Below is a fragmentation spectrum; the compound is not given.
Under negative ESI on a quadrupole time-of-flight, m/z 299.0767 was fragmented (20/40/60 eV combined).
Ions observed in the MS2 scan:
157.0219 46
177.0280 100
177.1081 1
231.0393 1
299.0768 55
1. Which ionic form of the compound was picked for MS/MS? [M-H]-
2. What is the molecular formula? C12H11F3N4O2
3. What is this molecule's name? 2-(1H-imidazol-1-yl)-N-[2-oxo-5-(trifluoromethyl)-1,2-dihydropyridin-3-yl]propanamide
4. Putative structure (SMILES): CC(C(=O)Nc1cc(C(F)(F)F)c[nH]c1=O)n1ccnc1
